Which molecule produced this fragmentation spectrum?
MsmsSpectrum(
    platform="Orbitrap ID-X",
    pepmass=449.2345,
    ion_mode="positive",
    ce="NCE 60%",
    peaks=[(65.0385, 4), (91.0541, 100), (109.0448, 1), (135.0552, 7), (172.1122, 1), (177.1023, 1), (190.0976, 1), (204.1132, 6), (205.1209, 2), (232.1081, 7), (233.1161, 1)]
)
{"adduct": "[M+H]+", "formula": "C26H29FN4O2", "smiles": "CC(C)c1nc2c(c(=O)n1CC(=O)NCc1ccc(F)cc1)CCN(Cc1ccccc1)C2"}
